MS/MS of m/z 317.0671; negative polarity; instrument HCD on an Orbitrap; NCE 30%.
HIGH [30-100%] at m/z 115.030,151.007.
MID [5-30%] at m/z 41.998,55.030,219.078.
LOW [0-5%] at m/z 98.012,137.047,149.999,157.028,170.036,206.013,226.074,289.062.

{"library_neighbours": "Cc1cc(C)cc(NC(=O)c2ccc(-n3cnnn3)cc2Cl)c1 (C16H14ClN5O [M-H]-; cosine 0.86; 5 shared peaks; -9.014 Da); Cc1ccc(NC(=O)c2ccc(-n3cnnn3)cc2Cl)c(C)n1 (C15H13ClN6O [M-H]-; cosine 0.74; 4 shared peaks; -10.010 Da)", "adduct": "[M-H]-", "formula": "C12H11ClN8O", "diagnostic_ions": "41.998 = cyanate", "rdbe": "11", "smiles": "Cn1cnnc1CNC(=O)c1ccc(-n2cnnn2)cc1Cl", "name": "2-chloro-N-[(4-methyl-4H-1,2,4-triazol-3-yl)methyl]-4-(1H-1,2,3,4-tetrazol-1-yl)benzamide"}
